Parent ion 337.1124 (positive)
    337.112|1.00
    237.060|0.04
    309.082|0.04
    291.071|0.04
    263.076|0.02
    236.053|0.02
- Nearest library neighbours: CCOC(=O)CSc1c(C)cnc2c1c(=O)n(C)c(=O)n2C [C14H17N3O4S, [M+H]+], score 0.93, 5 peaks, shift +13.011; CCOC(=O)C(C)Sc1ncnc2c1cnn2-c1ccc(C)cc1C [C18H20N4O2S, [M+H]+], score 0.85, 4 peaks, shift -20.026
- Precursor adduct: [M+H]+
- Determine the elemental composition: C15H17FN4O2S
- List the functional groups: ester, aniline nitrogen, thioether, benzene ring, aryl fluoride
- Putative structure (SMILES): CCOC(=O)C(C)Sc1nnc2n1CCN2c1ccc(F)cc1
- MS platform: Orbitrap ID-X
- Energy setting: NCE 20%
